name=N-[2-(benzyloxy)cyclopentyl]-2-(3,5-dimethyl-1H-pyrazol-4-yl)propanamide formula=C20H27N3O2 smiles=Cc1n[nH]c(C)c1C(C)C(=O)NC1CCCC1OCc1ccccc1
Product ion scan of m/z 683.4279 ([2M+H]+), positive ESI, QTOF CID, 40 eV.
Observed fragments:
big peaks (above 30% of base peak): 342.218 [C20H28N3O2+] | mid-size peaks (5-30%): 91.055 [C7H7+] / 234.160 [C13H20N3O+] | small peaks (below 5%): 123.092 [C7H11N2+]
